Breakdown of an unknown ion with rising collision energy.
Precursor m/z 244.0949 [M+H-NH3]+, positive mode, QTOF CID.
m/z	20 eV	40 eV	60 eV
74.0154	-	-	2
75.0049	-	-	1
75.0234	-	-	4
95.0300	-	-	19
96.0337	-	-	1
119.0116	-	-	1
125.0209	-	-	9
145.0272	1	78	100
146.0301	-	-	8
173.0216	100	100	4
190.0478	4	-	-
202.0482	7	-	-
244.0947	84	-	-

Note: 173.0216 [C8H4F3O+] is the top peak at low CE, replaced by 145.0272 [C7H4F3+] once the energy is high.
Q: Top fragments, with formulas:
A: 173.0216 C8H4F3O+, 145.0272 C7H4F3+
Q: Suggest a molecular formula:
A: C12H15F3N2O
Q: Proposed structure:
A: NCC(C)CNC(=O)c1ccc(C(F)(F)F)cc1
